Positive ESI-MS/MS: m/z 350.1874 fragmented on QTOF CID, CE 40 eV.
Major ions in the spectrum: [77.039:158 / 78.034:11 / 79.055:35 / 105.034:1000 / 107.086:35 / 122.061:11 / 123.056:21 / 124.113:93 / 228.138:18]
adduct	[M+H]+
formula	C21H23N3O2
smiles	O=C(NC12CCCC1N(C(=O)c1ccccc1)CCC2)c1cccnc1
